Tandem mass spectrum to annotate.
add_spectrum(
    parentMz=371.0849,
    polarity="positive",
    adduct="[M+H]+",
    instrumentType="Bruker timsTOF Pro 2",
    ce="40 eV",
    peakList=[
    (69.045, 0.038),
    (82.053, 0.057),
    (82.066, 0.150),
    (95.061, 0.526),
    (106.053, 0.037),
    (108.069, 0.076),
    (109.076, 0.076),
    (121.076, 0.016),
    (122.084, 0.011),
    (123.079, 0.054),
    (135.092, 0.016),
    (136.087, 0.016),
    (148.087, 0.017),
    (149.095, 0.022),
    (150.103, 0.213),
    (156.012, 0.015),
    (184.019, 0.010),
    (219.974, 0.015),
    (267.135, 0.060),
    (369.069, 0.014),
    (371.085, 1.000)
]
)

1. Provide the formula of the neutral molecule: C14H18N4O4S2
2. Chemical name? 3-{[4-(1H-imidazol-2-yl)piperidin-1-yl]sulfonyl}benzene-1-sulfonamide
3. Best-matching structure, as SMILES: NS(=O)(=O)c1cccc(S(=O)(=O)N2CCC(c3ncc[nH]3)CC2)c1
